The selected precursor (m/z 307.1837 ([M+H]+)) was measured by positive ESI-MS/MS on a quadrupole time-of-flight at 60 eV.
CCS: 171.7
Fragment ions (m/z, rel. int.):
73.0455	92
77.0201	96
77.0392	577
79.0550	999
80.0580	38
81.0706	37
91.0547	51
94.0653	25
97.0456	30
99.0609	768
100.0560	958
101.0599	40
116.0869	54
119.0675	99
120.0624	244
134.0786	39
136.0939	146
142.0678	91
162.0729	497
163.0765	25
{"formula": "C14H24F2N2O3", "name": "4-(difluoromethyl)-N-[2-(4-hydroxyoxan-4-yl)ethyl]piperidine-1-carboxamide", "smiles": "O=C(NCCC1(O)CCOCC1)N1CCC(C(F)F)CC1"}
